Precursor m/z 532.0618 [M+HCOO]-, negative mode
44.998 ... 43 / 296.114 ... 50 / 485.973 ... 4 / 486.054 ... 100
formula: C22H19Cl2N5O2S
smiles: COc1ccc(C(=O)NCCc2nnc3ccc(SCc4ccc(Cl)cc4Cl)nn23)cc1
instrument: Orbitrap ID-X
collision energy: NCE 15%
